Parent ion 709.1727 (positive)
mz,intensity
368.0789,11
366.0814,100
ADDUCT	[2M+Na]+
FORMULA	C15H21NO4S2
RDBE	6
INSTRUMENT	Bruker timsTOF Pro 2
COLLISION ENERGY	20/40/60 eV combined
CCS	253.5
